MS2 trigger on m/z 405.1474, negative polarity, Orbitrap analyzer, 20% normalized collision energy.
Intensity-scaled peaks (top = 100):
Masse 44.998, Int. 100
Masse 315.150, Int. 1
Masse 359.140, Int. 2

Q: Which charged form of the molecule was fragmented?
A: [M+HCOO]-
Q: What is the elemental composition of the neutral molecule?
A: C19H21FN2O4
Q: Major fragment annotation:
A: 44.998 CHO2-
Q: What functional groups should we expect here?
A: carboxylic acid; alcohol; aniline nitrogen; benzene ring; pyridine; piperidine; aryl fluoride
Q: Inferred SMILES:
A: CC1CCc2c(N3CCC(O)CC3)c(F)cc3c(=O)c(C(=O)O)cn1c23
Q: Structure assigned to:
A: nadifloxacin
